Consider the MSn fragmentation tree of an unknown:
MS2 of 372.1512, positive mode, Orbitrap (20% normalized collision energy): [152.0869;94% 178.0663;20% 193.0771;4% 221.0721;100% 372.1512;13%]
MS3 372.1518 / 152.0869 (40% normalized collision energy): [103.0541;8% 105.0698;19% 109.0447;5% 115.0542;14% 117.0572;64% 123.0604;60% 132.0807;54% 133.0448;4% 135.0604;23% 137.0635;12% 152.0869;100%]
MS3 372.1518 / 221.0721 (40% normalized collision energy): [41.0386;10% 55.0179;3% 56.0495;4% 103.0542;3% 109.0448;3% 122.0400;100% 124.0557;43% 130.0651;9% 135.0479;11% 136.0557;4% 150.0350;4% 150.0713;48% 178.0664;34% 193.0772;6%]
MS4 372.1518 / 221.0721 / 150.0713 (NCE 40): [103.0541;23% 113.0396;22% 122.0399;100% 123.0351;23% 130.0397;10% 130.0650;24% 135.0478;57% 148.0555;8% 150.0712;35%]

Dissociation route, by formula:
C20H20F2N3O2+, minus C11H9FN2O2 gives C9H11FN+
C20H20F2N3O2+, minus C9H10FN gives C11H10FN2O2+, minus C2HNO2 gives C9H9FN+
What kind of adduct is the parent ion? [M+H]+. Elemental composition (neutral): C20H19F2N3O2. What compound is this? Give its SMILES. O=C(NC1CCN(c2ccccc2F)C1=O)N1CCc2cc(F)ccc2C1.
